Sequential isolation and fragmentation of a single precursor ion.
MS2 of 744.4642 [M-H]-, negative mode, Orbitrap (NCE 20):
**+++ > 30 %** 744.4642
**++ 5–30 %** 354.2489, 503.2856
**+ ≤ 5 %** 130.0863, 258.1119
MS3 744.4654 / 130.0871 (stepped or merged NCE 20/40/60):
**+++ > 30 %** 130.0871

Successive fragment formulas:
C38H62N7O8-, minus C32H50N6O6 gives C6H12NO2-
Question: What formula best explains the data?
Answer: C38H63N7O8
Question: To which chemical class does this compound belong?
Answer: Carboxylic acids and derivatives / Amino acids, peptides, and analogues
Question: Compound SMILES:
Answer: CCC(C)C(NC(=O)C(Cc1ccc(O)cc1)NC(=O)C1CCCN1C(=O)C(NC(=O)C(N)CCCCN)C(C)CC)C(=O)NC(CC(C)C)C(=O)O
Question: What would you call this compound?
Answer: Neuromedin N
